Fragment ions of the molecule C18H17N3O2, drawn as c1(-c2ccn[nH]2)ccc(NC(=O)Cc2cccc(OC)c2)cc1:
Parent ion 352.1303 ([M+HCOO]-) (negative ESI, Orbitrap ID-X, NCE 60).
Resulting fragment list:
peak_mz:
184.0506,158.0716,121.0651,121.0288,107.0496,106.0418,92.0261,44.9976
Height:
1.00,0.08,0.20,0.11,0.05,0.21,0.03,0.19
annotation:
-,-,-,-,C7H7O-,-,-,-
